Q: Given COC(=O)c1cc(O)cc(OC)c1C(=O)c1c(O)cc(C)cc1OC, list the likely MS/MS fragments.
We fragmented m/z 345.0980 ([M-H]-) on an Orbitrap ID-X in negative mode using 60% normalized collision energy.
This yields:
mass/charge | I | assignment
---: | ---: | ---:
95.0138 | 0.06 | 
108.0217 | 0.05 | 
122.0374 | 0.44 | C7H6O2-
123.0088 | 0.23 | 
138.0322 | 0.41 | C7H6O3-
166.0269 | 1.00 | C8H6O4-
181.0504 | 0.30 | C9H9O4-
211.0395 | 0.04 | 
225.0549 | 0.02 | C14H9O3-
267.0286 | 0.02 | C15H7O5-
